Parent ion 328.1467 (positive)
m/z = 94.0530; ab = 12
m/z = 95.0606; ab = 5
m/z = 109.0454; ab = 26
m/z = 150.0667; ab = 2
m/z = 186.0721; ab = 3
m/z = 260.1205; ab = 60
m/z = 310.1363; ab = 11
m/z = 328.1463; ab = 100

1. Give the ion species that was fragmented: [M+H]+
2. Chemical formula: C18H18FN3O2
3. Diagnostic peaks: 109.0454 = fluorobenzyl
4. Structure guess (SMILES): CN(Cc1ccccc1F)C(=O)c1ccnc(NC(=O)C2CC2)c1
5. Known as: 2-cyclopropaneamido-N-[(2-fluorophenyl)methyl]-N-methylpyridine-4-carboxamide
6. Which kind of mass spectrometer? Bruker timsTOF Pro 2
7. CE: stepped 20/40/60 eV
8. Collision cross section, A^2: 180.9
